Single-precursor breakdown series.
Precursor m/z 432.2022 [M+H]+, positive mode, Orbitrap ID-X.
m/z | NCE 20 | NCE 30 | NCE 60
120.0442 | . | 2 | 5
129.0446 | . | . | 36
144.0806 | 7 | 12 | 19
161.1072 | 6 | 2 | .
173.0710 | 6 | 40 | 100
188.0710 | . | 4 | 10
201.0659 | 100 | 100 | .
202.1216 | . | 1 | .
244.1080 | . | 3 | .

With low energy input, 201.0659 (C11H9N2O2+) is the prominent product ion; with high energy input, 173.0710 (C10H9N2O+) is.
1. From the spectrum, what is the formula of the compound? C24H25N5O3
2. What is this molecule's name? (2S)-N-[2-(1H-indol-3-yl)ethyl]-2-[2-(4-oxoquinazolin-3-yl)propanoylamino]propanamide
3. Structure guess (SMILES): n1(C(C)C(=O)NC(C)C(=O)NCCc2c[nH]c3ccccc23)cnc2ccccc2c1=O
